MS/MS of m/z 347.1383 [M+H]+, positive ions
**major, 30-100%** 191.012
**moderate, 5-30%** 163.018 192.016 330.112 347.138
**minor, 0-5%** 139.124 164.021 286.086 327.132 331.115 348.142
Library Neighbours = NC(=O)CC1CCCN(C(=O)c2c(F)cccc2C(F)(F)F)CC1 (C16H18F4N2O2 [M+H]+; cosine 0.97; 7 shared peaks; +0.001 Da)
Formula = C16H18F4N2O2
Fragments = 330.112 C16H16F4NO2+
Name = 2-{1-[4-fluoro-2-(trifluoromethyl)benzoyl]azepan-4-yl}acetamide
Smiles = NC(=O)CC1CCCN(C(=O)c2ccc(F)cc2C(F)(F)F)CC1
Instrument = Bruker timsTOF Pro 2
Collision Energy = 20/40/60 eV combined
Ccs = 169.1
